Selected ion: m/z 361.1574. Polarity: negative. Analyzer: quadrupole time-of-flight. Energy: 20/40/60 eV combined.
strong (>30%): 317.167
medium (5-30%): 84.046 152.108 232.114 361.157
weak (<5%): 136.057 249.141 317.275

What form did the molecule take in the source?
[M-H]-
Which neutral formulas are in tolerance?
C19H23FN2O4 (+1.4 ppm), C19H23F5O (-6.2 ppm), C14H29F2O6P (-6.4 ppm), C19H24ClFN4 (-7.4 ppm); 75 CHNOPSFCl formulas within 10 ppm
Proposed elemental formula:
C19H23FN2O4
Which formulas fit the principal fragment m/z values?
317.167 C18H22FN2O2-; 232.114 C14H15FNO-; 152.108 C9H14NO-; 84.046 C4H6NO-
Identity:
1-(4-{[(3-fluoro-4-methylphenyl)methyl]carbamoyl}piperidine-1-carbonyl)cyclopropane-1-carboxylic acid
SMILES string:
Cc1ccc(CNC(=O)C2CCN(C(=O)C3(C(=O)O)CC3)CC2)cc1F
